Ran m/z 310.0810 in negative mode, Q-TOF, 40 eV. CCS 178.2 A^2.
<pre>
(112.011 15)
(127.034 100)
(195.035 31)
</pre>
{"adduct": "[M-H]-", "neutral_mass": "311.0875", "candidate_formulas": "C12H17N5OS2 (+2.6 ppm), C11H13F4N3O3 (-3.3 ppm), C17H11F2N3O (+4.0 ppm), C9H15F2N5O3S (+6.1 ppm), C7H17F4N5S2 (+6.8 ppm); 53 CHNOPSFCl formulas within 10 ppm", "formula": "C12H17N5OS2", "fragments": "195.035 C7H7N4OS-; 127.034 C5H7N2S-; 112.011 C4H4N2S-", "smiles": "CN(Cc1cscn1)C(=O)Nc1nnc(C(C)(C)C)s1"}
